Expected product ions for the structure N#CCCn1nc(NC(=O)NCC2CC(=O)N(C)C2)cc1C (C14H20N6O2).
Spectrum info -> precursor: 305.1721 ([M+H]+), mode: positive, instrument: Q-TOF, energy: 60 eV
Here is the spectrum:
|m/z|intensity (%)|label|
|:-:|:-:|:-:|
|81.045|29|C4H5N2+|
|82.053|4|C4H6N2+|
|82.066|4|C5H8N+|
|83.061|5|C4H7N2+|
|84.080|3|C5H10N+|
|93.045|5|C5H5N2+|
|96.056|14|C4H6N3+|
|98.072|100|C4H8N3+|
|110.072|62|C5H8N3+|
|112.076|12|C6H10NO+|
|124.051|31|C5H6N3O+|
|136.050|8|C6H6N3O+|
Ion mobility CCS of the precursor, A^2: 164.7
